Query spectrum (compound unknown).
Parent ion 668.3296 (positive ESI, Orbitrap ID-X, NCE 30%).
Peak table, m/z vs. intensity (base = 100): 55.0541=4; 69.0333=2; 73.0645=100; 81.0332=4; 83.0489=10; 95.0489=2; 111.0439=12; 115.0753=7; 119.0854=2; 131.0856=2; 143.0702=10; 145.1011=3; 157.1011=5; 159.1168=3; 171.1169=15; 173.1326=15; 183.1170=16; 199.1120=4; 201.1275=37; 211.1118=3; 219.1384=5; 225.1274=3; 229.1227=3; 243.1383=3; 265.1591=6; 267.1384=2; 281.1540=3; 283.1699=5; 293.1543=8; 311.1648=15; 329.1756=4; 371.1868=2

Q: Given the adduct [M+NH4]+, what is the neutral mass? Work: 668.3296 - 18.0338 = 650.2958 Da.
Mass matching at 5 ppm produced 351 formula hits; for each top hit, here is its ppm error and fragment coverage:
C40H40F2N2O4 +0.2 ppm, 100%
C35H46N4O4S2 -0.4 ppm, 100%
C41H44FO4P -0.5 ppm, 100%
C35H52ClO5PS -0.6 ppm, 100%
C33H46O13 +3.0 ppm, 100%
Parsimony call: C33H46O13 (+3.0 ppm, RDBE 11) beats C40H40F2N2O4, which covers the fragments equally but needs more heteroatom kinds.
Explaining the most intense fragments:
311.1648 C20H23O3+, loss of C13H27NO10
201.1275 C14H17O+, loss of C19H33NO12
173.1326 C13H17+, loss of C20H33NO13
171.1169 C13H15+, loss of C20H35NO13
143.0702 C7H11O3+, loss of C26H39NO10
111.0439 C6H7O2+, loss of C27H43NO11
73.0645 C4H9O+, loss of C29H41NO12
Top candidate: Clerodendrin b acetate, C33H46O13, SMILES CCC(C)(OC(C)=O)C(=O)OC1C(OC(C)=O)CC2C(C)(C3CC4C=COC4O3)C(C)CC(OC(C)=O)C2(COC(C)=O)C12CO2
Pathway, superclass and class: Terpenoids / Diterpenoids / Colensane and Clerodane diterpenoids
Known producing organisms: Volkameria inermis
